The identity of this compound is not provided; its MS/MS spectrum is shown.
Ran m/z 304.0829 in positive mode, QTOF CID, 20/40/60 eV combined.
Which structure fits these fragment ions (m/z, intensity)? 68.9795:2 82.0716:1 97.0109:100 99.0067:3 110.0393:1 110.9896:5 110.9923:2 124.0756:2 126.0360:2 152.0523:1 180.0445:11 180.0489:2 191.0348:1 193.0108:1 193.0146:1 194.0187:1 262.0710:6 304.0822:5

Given [M+H-NH3]+, one obtains M = 304.0829 + 16.0193 = 320.1022 Da.
Neutral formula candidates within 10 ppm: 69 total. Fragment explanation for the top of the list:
C10H19F3N2O4S +1.3 ppm, 86%
C16H20N2OS2 +1.5 ppm, 93%
C13H21FN2O2S2 -2.1 ppm, 87%
C13H18F2N2O3S +4.9 ppm, 88%
Final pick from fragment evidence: C16H20N2OS2, at +1.5 ppm, RDBE 8.
My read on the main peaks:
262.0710 C14H16NS2+, loss of C2H2O
97.0109 C5H5S+, loss of C11H13NOS
Everything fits NC1(CC(=O)N(Cc2cccs2)Cc2cccs2)CCC1, a C16H20N2OS2 molecule.
